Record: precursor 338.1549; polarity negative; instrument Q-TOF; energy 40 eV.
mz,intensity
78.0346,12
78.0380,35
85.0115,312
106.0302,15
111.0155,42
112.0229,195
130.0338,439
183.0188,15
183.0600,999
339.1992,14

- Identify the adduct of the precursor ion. [M-H]-
- What's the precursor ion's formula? C16H24N3O3S-
- m/z 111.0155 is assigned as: C5H5NS-
- Formula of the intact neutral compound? C16H25N3O3S
- Substructure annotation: amide; methoxy; urea; thiophene
- Structure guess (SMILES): CCNC(=O)c1cc(NC(=O)NCC2(CCOC)CC2)c(C)s1
